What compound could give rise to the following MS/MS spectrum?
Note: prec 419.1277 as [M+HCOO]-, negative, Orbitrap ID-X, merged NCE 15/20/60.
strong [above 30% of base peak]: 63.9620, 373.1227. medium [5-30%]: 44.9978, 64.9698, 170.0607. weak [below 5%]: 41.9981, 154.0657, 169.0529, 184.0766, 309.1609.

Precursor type [M+HCOO]-; M(neutral) = 419.1277 - 44.9982 = 374.1295 Da.
61 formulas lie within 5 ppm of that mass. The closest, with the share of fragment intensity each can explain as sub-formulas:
C17H24F2N2OS2 -0.8 ppm, 100%
C19H22N2O4S -1.4 ppm, 100%
C20H23FN2S2 +2.2 ppm, 100%
C12H22N8O2S2 -3.3 ppm, 100%
C10H21F3N8S2 +3.3 ppm, 100%
Tied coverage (C19H22N2O4S / C20H23FN2S2). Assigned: C19H22N2O4S | -1.4 ppm | RDBE 10
Fragments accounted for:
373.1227 C19H21N2O4S-, loss of formic acid from the adduct (CH2O2)
309.1609 C19H21N2O2-, loss of CH2O4S
170.0607 C11H8NO-, loss of C9H15NO5S
64.9698 HO2S-, loss of C20H22N2O4
63.9620 O2S-, loss of C20H23N2O4
Assigned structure COc1ccc(-c2cncc(C(=O)NCC3CCS(=O)(=O)CC3)c2)cc1; molecular formula C19H22N2O4S.
